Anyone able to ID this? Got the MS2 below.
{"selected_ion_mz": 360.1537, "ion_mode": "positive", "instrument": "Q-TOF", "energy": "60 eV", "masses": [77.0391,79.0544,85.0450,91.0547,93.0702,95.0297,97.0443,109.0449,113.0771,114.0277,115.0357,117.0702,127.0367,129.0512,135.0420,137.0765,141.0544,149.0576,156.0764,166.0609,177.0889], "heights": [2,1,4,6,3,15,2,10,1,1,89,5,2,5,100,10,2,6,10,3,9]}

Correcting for [M+H]+, the parent compound comes out at 360.1537 - 1.0073 = 359.1464 Da.
The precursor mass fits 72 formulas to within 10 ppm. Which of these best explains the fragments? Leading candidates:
C11H18FN9O4 -0.4 ppm, 100%
C16H20F3N3O3 +2.1 ppm, 100%
C12H19F2N9S +3.4 ppm, 100%
No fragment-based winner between C16H20F3N3O3 and C11H18FN9O4; C16H20F3N3O3 is assigned (+2.1 ppm, RDBE 7).
Going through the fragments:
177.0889 C9H12F3+, loss of C7H9N3O3
156.0764 C6H10N3O2+, loss of C10H11F3O
149.0576 C7H8F3+, loss of C9H13N3O3
137.0765 C9H10F+, loss of C7H11F2N3O3
135.0420 C6H6F3+, loss of C10H15N3O3
129.0512 C7H7F2+, loss of C9H14FN3O3
115.0357 C6H5F2+, loss of C10H16FN3O3
Suggested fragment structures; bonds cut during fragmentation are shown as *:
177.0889 *C1C2CCC(CC2)C1C(F)(F)F
156.0764 *Nc1cn(C)c(=O)n(C)c1=O
The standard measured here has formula C16H20F3N3O3 and structure Cn1cc(NC(=O)C2C3CCC(CC3)C2C(F)(F)F)c(=O)n(C)c1=O.
